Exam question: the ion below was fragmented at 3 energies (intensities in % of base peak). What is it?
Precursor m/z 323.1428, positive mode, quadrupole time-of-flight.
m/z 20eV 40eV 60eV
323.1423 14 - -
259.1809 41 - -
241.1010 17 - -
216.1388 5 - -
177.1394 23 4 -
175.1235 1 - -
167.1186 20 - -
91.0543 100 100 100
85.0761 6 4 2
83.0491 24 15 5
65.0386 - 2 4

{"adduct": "[M+H]+", "formula": "C16H22N2O3S", "smiles": "C1(C(=O)N2CCN(S(=O)(=O)Cc3ccccc3)CC2)CC1C", "name": "1-(2-methylcyclopropanecarbonyl)-4-phenylmethanesulfonylpiperazine"}
